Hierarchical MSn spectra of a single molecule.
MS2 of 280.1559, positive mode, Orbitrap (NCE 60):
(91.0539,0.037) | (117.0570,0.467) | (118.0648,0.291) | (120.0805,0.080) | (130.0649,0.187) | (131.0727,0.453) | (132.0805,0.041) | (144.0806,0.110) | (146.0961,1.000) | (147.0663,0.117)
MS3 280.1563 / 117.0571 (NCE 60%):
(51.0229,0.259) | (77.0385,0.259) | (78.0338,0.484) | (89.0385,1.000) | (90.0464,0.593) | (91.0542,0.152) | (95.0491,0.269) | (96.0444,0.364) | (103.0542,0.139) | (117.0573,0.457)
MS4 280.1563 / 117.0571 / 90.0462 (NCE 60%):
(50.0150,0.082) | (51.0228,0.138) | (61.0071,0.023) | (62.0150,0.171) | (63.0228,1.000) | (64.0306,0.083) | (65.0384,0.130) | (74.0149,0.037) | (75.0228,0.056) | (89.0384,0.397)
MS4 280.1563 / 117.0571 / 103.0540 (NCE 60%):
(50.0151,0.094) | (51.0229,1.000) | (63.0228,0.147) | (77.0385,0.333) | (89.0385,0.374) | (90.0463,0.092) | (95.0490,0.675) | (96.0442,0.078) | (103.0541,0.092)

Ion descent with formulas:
C16H18N5+, minus C8H11N4 gives C8H7N+, minus CHN gives C7H6+
C16H18N5+, minus C8H11N4 gives C8H7N+, minus N gives C8H7+
1. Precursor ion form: [M+H]+
2. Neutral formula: C16H17N5
3. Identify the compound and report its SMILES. c1ccc(C2CCN(c3ncnc4[nH]ccc34)CC2)nc1
